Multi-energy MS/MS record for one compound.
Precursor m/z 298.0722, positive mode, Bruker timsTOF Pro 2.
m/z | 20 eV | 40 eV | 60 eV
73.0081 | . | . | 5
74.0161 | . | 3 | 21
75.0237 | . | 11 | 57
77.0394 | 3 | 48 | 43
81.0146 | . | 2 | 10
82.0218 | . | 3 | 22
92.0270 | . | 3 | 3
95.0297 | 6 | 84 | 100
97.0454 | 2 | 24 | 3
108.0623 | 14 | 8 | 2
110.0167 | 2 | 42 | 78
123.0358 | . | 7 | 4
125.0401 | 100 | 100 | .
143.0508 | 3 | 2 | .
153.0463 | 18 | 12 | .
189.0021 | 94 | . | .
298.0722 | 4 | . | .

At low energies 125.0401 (C7H6FO+) dominates the spectrum; 95.0297 (C6H4F+) does so at high energies.
Q: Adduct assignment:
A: [M+H]+
Q: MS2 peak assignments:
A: 189.0021 C7H6FO3S+, 125.0401 C7H6FO+, 110.0167 C6H3FO+, 108.0623 C4H8F2N+, 97.0454 C6H6F+, 95.0297 C6H4F+, 82.0218 C5H3F+
Q: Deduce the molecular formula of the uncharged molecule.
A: C11H14F3NO3S
Q: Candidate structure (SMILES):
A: CCN(CC(F)F)S(=O)(=O)c1ccc(F)c(OC)c1
